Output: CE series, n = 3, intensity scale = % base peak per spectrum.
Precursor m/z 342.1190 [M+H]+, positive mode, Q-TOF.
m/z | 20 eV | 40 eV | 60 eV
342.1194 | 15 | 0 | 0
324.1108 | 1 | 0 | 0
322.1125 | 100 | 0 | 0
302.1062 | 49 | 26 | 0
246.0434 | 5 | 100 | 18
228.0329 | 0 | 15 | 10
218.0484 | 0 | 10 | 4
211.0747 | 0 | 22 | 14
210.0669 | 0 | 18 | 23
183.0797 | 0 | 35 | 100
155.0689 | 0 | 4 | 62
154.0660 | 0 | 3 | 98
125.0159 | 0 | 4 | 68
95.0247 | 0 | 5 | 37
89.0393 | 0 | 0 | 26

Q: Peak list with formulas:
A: 322.1125 C16H18ClFN3O+, 302.1062 C16H17ClN3O+, 246.0434 C12H9ClN3O+, 211.0747 C12H9N3O+, 210.0669 C12H8N3O+
Q: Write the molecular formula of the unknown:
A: C16H18ClF2N3O
Q: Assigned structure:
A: c1cc(NC(=O)c2nn(CC(C)C)cc2C(F)F)c(C)cc1Cl
Q: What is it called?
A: N-(4-chloro-2-methylphenyl)-4-(difluoromethyl)-1-(2-methylpropyl)-1H-pyrazole-3-carboxamide
